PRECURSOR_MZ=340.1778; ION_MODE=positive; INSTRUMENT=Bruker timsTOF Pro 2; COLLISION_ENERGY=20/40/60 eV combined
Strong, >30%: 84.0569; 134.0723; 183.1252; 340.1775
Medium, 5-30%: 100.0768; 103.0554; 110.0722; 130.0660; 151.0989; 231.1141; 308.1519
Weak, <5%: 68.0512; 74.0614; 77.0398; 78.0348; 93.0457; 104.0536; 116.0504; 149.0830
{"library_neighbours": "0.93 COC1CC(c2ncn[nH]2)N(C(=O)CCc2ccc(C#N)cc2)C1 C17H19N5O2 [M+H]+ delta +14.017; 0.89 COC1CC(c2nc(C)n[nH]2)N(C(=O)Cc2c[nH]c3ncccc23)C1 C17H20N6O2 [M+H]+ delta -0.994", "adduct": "[M+H]+", "formula": "C18H21N5O2", "groups": "amide, methoxy, nitrile, benzene ring, pyrrolidine", "smiles": "COC1CC(c2nc(C)n[nH]2)N(C(=O)CCc2ccc(C#N)cc2)C1"}
